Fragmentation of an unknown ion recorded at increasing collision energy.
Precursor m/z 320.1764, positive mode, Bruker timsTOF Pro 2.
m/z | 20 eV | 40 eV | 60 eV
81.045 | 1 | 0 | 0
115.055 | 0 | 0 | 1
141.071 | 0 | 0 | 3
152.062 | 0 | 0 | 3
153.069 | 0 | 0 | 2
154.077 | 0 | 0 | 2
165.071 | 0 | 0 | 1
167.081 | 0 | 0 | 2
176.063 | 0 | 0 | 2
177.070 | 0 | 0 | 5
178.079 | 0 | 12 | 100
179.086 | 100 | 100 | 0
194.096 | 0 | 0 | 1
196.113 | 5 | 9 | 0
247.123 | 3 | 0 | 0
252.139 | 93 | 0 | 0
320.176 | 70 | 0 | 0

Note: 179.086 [C14H11+] is the top peak at low CE, replaced by 178.079 [C14H10+] once the energy is high.
ADDUCT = [M+H]+
FRAGMENTS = 252.139 C17H18NO+; 179.086 C14H11+; 178.079 C14H10+
FORMULA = C20H21N3O
SMILES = CCC(=O)NCc1ccccc1-c1ccc(Cn2ccnc2)cc1
